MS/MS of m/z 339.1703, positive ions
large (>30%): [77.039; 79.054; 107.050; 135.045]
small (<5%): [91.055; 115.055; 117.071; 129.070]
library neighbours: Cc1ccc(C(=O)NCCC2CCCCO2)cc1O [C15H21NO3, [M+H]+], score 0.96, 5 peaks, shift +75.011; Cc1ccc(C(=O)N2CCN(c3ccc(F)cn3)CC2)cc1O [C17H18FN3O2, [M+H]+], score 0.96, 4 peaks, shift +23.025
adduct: [M+H]+
formula: C20H22N2O3
fragments: 135.045 C8H7O2+, 107.050 C7H7O+, 79.054 C6H7+, 77.039 C6H5+
smiles: Cc1c(O)cccc1C(=O)NCC1CC(=O)N(C)C1c1ccccc1
instrument: Bruker timsTOF Pro 2
collision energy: 60 eV
ccs: 184.8
